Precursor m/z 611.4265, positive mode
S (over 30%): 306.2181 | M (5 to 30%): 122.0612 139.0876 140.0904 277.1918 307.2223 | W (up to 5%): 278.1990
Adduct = [2M+H]+
Formula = C17H27N3O2
Precursor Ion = C34H55N6O4+
Fragments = 306.2181 C17H28N3O2+; 277.1918 C16H25N2O2+; 139.0876 C7H11N2O+; 122.0612 C7H8NO+
Smiles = Cc1c[nH]c(=O)c(CNC(=O)C(CN)C2CCCCCC2)c1
Instrument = Bruker timsTOF Pro 2
Collision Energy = 40 eV
Ccs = 260.0
